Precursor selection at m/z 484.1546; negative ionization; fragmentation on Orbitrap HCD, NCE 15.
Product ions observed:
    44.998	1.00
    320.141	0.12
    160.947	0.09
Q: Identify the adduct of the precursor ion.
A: [M+HCOO]-
Q: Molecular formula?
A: C23H25N3O4S
Q: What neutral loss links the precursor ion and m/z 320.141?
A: C5H8O4S
Q: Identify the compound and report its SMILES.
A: COc1ccc(CCNC(=O)c2cc(-c3ccccc3)n(C3CCS(=O)(=O)C3)n2)cc1
